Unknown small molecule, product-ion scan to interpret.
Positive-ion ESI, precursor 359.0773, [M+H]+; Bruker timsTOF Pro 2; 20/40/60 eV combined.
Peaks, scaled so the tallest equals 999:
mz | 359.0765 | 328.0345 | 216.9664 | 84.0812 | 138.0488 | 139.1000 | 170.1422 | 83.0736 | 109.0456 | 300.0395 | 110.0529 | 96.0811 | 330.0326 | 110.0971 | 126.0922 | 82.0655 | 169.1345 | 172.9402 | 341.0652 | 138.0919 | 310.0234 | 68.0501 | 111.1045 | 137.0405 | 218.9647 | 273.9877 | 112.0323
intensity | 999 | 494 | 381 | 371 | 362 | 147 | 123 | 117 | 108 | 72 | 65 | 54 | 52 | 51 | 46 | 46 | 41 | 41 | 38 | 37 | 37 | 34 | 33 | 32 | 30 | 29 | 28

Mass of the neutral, [M+H]+ basis: 359.0773 - 1.0073 = 358.0700 Da
Elemental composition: C15H20BrFN2O2, +2.2 ppm, RDBE 6.
Formulas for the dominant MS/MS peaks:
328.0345 C14H16BrFNO2+, loss of methylamine (CH5N)
216.9664 C8H7BrFO+, loss of C7H14N2O
170.1422 C9H18N2O+, loss of C6H3BrFO
139.1000 C8H13NO+, loss of C7H8BrFNO
138.0488 C8H7FO+, loss of C7H14BrN2O
84.0812 C5H10N+, loss of C10H11BrFNO2; tetrahydropyridinium (piperidine type)
83.0736 C5H9N+, loss of C10H12BrFNO2
Product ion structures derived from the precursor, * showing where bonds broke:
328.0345 *C1CCCN(C(=O)C(C)Oc2ccc(F)cc2Br)C1
216.9664 *C(C)Oc1ccc(F)cc1Br
170.1422 *C(C)C(=O)N1CCCC(NC)C1
139.1000 *C1CCCN(C(=O)C(*)C)C1
Structure: N1(C(=O)C(C)Oc2ccc(F)cc2Br)CCCC(NC)C1 (C15H20BrFN2O2).
Configuration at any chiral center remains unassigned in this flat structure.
